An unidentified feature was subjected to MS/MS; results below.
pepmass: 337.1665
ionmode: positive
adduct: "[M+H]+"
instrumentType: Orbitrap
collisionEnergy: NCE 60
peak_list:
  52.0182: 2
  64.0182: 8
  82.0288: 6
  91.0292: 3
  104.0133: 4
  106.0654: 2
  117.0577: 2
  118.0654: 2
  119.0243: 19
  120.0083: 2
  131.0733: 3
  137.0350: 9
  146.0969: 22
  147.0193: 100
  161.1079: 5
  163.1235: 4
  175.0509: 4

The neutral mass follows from [M+H]+ as 337.1665 - 1.0073 = 336.1592 Da.
My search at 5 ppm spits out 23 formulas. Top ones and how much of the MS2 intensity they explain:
C16H21FN4O3 -1.6 ppm, 100%
C19H20N4O2 +1.8 ppm, 100%
C17H25N2O3P -3.1 ppm, 100%
C18H25ClN2O2 -3.7 ppm, 100%
Tied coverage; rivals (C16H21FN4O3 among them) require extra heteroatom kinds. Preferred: C19H20N4O2, +1.8 ppm, RDBE 12.
With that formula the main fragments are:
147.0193 C7H3N2O2+, loss of C12H18N2
146.0969 C10H12N+, loss of C9H9N3O2
119.0243 C6H3N2O+, loss of C13H18N2O
82.0288 C4H4NO+, loss of C15H17N3O
64.0182 C4H2N+, loss of C15H19N3O2
Structure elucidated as CCc1noc2ncc(C(=O)N3CCC(c4ccccn4)CC3)cc12; its formula is C19H20N4O2.
